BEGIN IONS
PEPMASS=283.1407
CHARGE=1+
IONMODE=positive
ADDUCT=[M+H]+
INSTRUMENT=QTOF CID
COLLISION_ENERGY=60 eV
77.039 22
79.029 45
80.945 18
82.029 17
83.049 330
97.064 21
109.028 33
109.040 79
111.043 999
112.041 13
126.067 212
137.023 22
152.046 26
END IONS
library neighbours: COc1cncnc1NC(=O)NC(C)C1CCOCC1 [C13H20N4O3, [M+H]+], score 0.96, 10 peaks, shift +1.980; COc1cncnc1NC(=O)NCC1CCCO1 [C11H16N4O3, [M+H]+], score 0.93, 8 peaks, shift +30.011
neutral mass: 282.1328
formula: C12H18N4O4
fragments: 126.067 C5H8N3O+; 111.043 C6H7O2+; 109.040 C5H5N2O+; 109.028 C6H5O2+; 83.049 C5H7O+; 79.029 C4H3N2+
groups: alcohol, methoxy, urea, pyrimidine
smiles: COc1cncnc1NC(=O)NCC1(O)CCOCC1
